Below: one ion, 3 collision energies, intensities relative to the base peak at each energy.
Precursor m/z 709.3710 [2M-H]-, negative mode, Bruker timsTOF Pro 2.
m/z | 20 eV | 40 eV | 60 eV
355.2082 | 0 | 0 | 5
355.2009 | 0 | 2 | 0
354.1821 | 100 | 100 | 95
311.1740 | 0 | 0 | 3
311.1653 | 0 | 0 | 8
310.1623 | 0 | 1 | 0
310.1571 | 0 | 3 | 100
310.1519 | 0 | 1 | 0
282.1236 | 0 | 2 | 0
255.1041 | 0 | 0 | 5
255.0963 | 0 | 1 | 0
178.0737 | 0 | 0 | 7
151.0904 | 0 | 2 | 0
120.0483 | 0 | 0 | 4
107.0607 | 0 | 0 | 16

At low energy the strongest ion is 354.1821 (C20H24N3O3-), but at high energy 310.1571 (C18H20N3O2-) outgrows it.
fragments	354.1821 C20H24N3O3-; 310.1571 C18H20N3O2-; 107.0607 C6H7N2-
formula	C20H25N3O3
smiles	CC1Cc2c(C(=O)NCc3ccccc3OCC3CC3)n[nH]c2C(C)O1
